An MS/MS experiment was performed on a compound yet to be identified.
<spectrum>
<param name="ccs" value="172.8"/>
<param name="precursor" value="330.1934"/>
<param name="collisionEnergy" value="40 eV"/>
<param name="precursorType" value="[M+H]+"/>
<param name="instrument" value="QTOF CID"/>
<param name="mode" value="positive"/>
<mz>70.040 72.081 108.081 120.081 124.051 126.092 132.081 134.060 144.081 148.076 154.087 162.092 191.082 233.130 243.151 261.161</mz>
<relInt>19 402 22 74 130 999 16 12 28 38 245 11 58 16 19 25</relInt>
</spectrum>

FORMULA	C17H23N5O2
GROUPS	amide, benzene ring
SMILES	CCCN(CC(=O)Nc1ccccc1C)C(=O)CCn1cncn1
